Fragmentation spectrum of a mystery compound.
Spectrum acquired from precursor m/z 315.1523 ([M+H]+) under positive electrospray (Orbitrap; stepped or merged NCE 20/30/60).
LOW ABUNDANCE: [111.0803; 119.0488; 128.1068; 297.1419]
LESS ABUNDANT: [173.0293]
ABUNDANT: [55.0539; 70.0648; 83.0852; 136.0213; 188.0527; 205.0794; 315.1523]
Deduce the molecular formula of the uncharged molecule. C18H22N2OS. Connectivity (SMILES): O=C(C1CCCCC1)N1CCCC1c1nc2ccccc2s1.
